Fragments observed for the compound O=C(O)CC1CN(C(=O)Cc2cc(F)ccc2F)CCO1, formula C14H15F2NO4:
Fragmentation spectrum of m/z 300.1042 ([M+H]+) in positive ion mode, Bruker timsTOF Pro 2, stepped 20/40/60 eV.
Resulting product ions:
82.066,33; 85.029,30; 86.061,402; 100.076,33; 101.020,61; 107.030,48; 110.061,53; 127.036,1000; 128.071,722; 146.082,136; 240.084,229; 282.094,40; 300.104,136
CCS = 161.8
